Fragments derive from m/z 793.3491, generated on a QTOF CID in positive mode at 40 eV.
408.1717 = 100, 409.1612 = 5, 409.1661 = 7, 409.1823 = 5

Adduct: [2M+Na]+
Formula: C21H24FN3O3
